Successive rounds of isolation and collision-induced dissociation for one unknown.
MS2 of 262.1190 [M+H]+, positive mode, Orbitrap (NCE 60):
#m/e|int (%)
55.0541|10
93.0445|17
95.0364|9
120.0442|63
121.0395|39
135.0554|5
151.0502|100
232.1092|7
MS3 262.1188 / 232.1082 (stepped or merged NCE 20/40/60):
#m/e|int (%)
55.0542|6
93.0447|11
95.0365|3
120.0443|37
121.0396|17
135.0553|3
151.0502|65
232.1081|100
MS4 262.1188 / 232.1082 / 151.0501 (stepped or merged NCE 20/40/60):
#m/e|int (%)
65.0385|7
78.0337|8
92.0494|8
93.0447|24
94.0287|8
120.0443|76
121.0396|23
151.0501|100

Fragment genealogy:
C13H16N3O3+, minus CH2O gives C12H14N3O2+, minus C5H7N gives C7H7N2O2+
Question: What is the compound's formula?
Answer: C13H15N3O3
Question: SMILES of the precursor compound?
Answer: CCC1(c2nc(-c3ccncc3OC)no2)COC1
Question: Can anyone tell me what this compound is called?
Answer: 4-[5-(3-ethyloxetan-3-yl)-1,2,4-oxadiazol-3-yl]-3-methoxypyridine
